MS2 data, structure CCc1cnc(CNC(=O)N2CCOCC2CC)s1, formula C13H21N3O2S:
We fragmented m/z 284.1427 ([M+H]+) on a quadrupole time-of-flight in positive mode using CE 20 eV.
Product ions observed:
MZ:
116.108; 126.038; 142.087; 169.044; 284.143
norm. int.:
30.0; 32.1; 3.3; 100.0; 3.4
ion:
C6H14NO+; C6H8NS+; C7H12NO2+; C7H9N2OS+; C13H22N3O2S+
Ion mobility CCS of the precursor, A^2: 168.1
